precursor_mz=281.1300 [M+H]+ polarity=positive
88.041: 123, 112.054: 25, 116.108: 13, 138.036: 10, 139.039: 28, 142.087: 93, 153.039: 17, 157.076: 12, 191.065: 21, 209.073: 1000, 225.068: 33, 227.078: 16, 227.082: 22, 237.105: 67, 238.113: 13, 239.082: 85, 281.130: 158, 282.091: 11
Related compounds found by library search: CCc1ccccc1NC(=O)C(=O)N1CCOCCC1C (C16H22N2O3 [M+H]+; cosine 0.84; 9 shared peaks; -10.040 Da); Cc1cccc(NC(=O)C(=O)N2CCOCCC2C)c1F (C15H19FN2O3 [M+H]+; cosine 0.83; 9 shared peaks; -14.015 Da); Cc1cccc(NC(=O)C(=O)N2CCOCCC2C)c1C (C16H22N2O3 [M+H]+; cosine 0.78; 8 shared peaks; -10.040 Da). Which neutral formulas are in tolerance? C7H17FN8OS (-1.0 ppm), C14H17FN2O3 (+1.4 ppm), C10H16N8S (+3.1 ppm), C13H22ClFO3 (-5.1 ppm), C8H18FN6O2P (+5.1 ppm); 24 CHNOPSFCl formulas within 10 ppm. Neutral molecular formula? C14H17FN2O3. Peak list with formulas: 237.105 C12H14FN2O2+, 225.068 C10H10FN2O3+, 209.073 C10H10FN2O2+, 142.087 C7H12NO2+, 88.041 C3H6NO2+. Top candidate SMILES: CC1CCOCCN1C(=O)C(=O)Nc1cccc(F)c1. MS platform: Bruker timsTOF Pro 2. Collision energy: 20 eV. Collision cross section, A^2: 162.0.
